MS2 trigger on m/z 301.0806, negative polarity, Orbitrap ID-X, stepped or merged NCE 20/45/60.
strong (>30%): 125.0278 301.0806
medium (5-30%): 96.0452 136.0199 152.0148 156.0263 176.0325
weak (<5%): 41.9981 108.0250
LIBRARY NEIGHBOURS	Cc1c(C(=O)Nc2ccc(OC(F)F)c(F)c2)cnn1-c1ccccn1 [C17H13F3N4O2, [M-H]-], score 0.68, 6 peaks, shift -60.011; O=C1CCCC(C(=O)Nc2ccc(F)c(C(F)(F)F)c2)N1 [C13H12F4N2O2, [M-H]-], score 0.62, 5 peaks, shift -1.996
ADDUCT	[M-H]-
FORMULA	C13H13F3N2O3
FRAGMENTS	176.0325 C7H5F3NO-; 156.0263 C7H4F2NO-; 152.0148 C7H3FNO2-; 136.0199 C7H3FNO-; 125.0278 C6H4FNO-; 96.0452 C5H6NO-; 41.9981 CNO-
SMILES	O=C1CCCC(C(=O)Nc2ccc(OC(F)F)c(F)c2)N1
